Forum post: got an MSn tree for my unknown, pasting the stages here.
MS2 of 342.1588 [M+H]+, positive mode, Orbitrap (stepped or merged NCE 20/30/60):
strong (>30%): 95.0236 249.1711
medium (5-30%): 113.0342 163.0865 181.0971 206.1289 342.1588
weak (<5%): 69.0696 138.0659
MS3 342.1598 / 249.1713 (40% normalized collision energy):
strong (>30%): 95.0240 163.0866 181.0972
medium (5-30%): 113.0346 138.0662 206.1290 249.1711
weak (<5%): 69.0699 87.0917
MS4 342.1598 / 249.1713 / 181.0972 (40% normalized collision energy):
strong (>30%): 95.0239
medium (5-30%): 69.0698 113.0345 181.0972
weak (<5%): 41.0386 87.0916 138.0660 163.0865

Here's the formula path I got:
C14H24N5O3S+, minus CH3NO2S gives C13H21N4O+
Formula:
C14H23N5O3S
SMILES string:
C(=O)(c1ccn(C2CCCC2)n1)N1CCN(S(=O)(=O)NC)CC1
